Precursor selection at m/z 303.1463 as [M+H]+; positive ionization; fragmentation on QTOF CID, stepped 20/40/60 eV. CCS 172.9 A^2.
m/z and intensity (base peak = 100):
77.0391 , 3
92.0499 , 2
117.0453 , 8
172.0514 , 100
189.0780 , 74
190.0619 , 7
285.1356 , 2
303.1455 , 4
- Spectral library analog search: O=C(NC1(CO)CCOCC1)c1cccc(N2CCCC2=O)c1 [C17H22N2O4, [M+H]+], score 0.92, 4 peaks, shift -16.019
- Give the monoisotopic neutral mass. 302.1379
- From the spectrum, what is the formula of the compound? C15H18N4O3
- What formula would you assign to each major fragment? 190.0619 C9H8N3O2+, 189.0780 C9H9N4O+, 172.0514 C9H6N3O+
- To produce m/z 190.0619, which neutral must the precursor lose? C6H11NO
- What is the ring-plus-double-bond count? 9
- Best-matching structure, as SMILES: O=C(NC1(CO)CCOCC1)c1ncn(-c2ccccc2)n1
- What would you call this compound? N-[4-(hydroxymethyl)oxan-4-yl]-1-phenyl-1H-1,2,4-triazole-3-carboxamide
